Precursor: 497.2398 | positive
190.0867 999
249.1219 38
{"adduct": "[2M+H]+", "formula": "C13H16N2O3", "fragments": "249.1219 C13H17N2O3+, 190.0867 C11H12NO2+", "smiles": "CC(=O)NC(C)c1cccc(N2CCOC2=O)c1", "instrument": "Bruker timsTOF Pro 2", "collision_energy": "40 eV", "ccs": "209.0"}
